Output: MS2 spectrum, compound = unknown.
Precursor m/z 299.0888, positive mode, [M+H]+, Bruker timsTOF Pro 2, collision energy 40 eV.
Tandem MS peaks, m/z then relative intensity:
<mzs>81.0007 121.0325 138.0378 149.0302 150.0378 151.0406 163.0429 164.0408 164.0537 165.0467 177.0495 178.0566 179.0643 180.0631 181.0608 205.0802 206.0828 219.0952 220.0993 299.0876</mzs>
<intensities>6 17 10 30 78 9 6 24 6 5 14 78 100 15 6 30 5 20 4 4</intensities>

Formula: C13H18N2O2S2
Name: N-(1-methanesulfonylpropan-2-yl)-N,7-dimethyl-1,3-benzothiazol-2-amine
Smiles: c1ccc2nc(N(C)C(C)CS(C)(=O)=O)sc2c1C
